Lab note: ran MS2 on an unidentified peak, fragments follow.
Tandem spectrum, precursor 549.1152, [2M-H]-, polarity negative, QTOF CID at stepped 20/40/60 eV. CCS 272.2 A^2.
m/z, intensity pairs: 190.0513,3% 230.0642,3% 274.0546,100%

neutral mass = 275.0616
precursor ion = C28H25N2O6S2-
fragments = 274.0546 C14H12NO3S-, 230.0642 C13H12NOS-
formula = C14H13NO3S
rdbe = 9
groups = carboxylic acid; amide; benzene ring; thiophene
smiles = O=C(O)CCc1ccc(NC(=O)c2ccsc2)cc1
